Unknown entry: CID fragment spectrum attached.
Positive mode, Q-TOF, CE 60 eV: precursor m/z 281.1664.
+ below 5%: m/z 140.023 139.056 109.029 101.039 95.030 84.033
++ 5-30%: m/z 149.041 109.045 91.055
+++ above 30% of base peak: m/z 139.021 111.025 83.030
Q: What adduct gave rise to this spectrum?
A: [M+H]+
Q: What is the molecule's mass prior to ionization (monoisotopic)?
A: 280.1587
Q: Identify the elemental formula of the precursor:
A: C15H22FN2O2+
Q: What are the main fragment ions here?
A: 149.041 C9H6FO+, 139.021 C7H4FO2+, 111.025 C6H4FO+, 109.045 C7H6F+, 83.030 C5H4F+
Q: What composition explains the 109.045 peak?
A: C7H6F+
Q: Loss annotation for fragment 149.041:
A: C6H16N2O
Q: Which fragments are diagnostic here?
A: 109.045 = fluorobenzyl
Q: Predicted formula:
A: C15H21FN2O2
Q: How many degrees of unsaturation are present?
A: 6
Q: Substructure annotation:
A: amide; secondary amine; benzene ring; piperidine; aryl fluoride
Q: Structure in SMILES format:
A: CCOc1c(F)cccc1C(=O)N1CCCC(NC)C1
